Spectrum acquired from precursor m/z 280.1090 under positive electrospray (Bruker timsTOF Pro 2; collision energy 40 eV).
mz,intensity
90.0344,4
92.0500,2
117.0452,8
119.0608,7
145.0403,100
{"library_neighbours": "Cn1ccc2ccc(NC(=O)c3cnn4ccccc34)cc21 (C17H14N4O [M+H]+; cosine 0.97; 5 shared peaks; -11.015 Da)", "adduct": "[M+H]+", "neutral_mass": "279.1008", "formula": "C16H13N3O2", "fragments": "145.0403 C8H5N2O+; 119.0608 C7H7N2+; 117.0452 C7H5N2+; 90.0344 C6H4N+", "groups": "amide; benzene ring; pyridine; pyrazole", "smiles": "O=C(Nc1cccc2c1CCO2)c1cnn2ccccc12"}
